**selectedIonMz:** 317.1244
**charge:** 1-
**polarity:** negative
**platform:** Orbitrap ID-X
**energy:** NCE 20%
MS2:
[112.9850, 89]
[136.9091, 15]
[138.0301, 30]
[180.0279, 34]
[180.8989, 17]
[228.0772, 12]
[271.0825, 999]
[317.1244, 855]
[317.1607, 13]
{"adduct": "[M-H]-", "neutral_mass": "318.1328", "candidate_formulas": "C16H19FN4S (+0.7 ppm), C9H23ClN4O6 (+3.3 ppm), C15H18N4O4 (-3.5 ppm), C14H26Cl2F2O (-3.8 ppm); 22 CHNOPSFCl formulas within 5 ppm", "formula": "C15H18N4O4", "precursor_ion": "C15H17N4O4-", "smiles": "CCOC(=O)N(C)c1c(N)n(Cc2ccccc2)c(=O)[nH]c1=O"}
